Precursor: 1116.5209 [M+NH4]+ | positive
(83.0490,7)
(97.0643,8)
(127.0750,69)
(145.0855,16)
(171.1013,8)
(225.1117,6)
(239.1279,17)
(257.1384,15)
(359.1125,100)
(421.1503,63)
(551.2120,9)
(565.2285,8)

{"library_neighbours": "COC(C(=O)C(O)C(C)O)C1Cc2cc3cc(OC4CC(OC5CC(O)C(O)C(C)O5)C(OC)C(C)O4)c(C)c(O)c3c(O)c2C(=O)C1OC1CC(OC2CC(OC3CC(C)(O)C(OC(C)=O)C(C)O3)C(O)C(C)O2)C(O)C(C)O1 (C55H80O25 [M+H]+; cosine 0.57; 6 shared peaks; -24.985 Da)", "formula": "C53H78O24", "fragments": "257.1384 C13H21O5+, 239.1279 C13H19O4+, 145.0855 C7H13O3+, 127.0750 C7H11O2+, 97.0643 C6H9O+", "class": "Organooxygen compounds / Carbohydrates and carbohydrate conjugates", "smiles": "c12cc3cc(OC4CC(OC5CC(O)C(O)C(C)O5)C(OC)C(C)O4)c(C)c(O)c3c(O)c1C(=O)C(OC1CC(OC3CC(OC4CC(C)(O)C(O)C(C)O4)C(O)C(C)O3)C(O)C(C)O1)C(C(OC)C(=O)C(O)C(C)O)C2", "instrument": "Orbitrap ID-X", "collision_energy": "NCE 15"}
